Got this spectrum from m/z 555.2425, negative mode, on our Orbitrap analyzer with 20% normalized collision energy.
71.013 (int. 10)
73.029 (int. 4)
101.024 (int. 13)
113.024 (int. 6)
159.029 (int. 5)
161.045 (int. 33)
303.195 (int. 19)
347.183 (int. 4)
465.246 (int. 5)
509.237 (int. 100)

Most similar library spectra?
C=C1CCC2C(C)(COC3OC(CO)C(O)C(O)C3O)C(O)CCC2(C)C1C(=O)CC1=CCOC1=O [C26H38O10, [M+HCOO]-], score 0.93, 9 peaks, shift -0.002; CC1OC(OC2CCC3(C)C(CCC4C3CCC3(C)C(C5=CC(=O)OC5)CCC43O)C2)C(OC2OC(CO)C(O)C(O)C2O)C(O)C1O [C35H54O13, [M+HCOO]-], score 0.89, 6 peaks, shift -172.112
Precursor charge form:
[M+HCOO]-
What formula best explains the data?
C26H38O10
Peak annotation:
509.237 C26H37O10-; 303.195 C19H27O3-; 161.045 C6H9O5-; 101.024 C4H5O3-; 71.013 C3H3O2-
Are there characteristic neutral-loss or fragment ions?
113.024 = hexuronic-acid or hexose ring fragment
Identify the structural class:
Terpene glycosides
Compound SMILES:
C1CC2(C)C(C(=O)CC3=CCOC3=O)C(=C)CCC2C(C)(CO)C1OC1OC(CO)C(O)C(O)C1O
